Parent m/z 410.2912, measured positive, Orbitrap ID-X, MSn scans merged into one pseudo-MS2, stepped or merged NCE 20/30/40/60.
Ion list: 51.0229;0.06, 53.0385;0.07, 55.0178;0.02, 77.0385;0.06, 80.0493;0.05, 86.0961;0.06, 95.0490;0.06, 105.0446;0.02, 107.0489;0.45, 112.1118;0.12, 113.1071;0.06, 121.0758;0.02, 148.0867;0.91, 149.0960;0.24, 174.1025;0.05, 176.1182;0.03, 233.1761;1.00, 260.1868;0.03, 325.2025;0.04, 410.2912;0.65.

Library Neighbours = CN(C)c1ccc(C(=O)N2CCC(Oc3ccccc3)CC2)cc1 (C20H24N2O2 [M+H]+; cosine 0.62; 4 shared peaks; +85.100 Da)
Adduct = [M+H]+
Candidate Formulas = C24H35N5O (-0.6 ppm), C16H39N7O3S (+1.0 ppm), C23H39NO5 (+2.7 ppm), C18H40ClN5O3 (+4.8 ppm); 12 CHNOPSFCl formulas within 5 ppm
Formula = C24H35N5O
Smiles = CCCN1CCN(c2ncc3c(n2)CCN(Cc2ccc(OC(C)C)cc2)C3)CC1
Name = 1-(6-{[4-(PROPAN-2-YLOXY)PHENYL]METHYL}-5H,6H,7H,8H-PYRIDO[4,3-D]PYRIMIDIN-2-YL)-4-PROPYLPIPERAZINE
